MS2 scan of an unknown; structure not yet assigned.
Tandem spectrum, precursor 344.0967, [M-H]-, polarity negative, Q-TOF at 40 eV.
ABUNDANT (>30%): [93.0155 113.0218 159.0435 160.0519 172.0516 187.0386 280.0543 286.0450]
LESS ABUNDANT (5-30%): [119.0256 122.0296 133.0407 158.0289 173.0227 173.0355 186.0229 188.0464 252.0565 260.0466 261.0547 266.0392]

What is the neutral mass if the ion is [M-H]-? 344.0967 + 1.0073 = 345.1040 Da.
Against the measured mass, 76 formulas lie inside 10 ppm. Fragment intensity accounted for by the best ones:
C16H13F2N5O2 +0.7 ppm, 98%
C11H16F5N5S -2.0 ppm, 98%
C13H17ClF5N3 +2.5 ppm, 98%
Fragments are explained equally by C16H13F2N5O2 and C11H16F5N5S; identified formula C16H13F2N5O2 (+0.7 ppm, RDBE 12).
My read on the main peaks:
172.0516 C9H6N3O-, loss of C7H6F2N2O
160.0519 C8H6N3O-, loss of C8H6F2N2O
113.0218 C6H3F2-, loss of C10H9N5O2
The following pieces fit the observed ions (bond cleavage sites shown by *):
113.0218 *c1ccc(F)cc1F
Our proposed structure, COc1ccc(NC(=O)c2ccc(F)cc2F)cc1-n1nnnc1C, matches the formula C16H13F2N5O2.
